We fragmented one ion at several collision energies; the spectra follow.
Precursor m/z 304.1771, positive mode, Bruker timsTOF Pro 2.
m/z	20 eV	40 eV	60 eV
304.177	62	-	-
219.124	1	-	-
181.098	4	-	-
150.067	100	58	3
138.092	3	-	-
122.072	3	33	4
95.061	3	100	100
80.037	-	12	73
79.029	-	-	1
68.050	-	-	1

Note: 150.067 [C7H8N3O+] is the top peak at low CE, replaced by 95.061 [C5H7N2+] once the energy is high.
Adduct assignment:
[M+H]+
What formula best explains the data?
C15H21N5O2
Deduced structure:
CN(C)c1cnc(C(=O)N2CCC(N3CCCC3=O)C2)cn1
